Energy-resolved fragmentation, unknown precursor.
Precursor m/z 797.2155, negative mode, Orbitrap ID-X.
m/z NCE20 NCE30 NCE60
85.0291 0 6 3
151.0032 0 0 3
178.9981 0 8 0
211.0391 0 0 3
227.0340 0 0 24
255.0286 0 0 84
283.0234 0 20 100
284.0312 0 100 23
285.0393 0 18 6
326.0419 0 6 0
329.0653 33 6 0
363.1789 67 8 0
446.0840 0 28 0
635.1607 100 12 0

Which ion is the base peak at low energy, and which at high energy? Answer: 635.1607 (C29H31O16-) and 283.0234 (C15H7O6-), respectively.
Q: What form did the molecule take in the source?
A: [M-H]-
Q: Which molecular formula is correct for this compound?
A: C35H42O21
Q: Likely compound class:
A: Phenylpropanoids and polyketides > Flavonoids > Flavonoid glycosides
Q: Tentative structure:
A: CC(=O)OCC1OC(Oc2c(-c3ccc(O)cc3)oc3cc(OC4OC(CO)C(O)C(O)C4O)cc(O)c3c2=O)C(OC2OC(C)C(O)C(O)C2O)C(O)C1O
